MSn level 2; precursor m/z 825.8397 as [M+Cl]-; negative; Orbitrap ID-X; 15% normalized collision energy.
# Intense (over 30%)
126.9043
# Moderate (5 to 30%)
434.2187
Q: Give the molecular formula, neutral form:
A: C18H24I3N3O8
Q: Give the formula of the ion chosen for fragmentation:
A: C18H24ClI3N3O8-
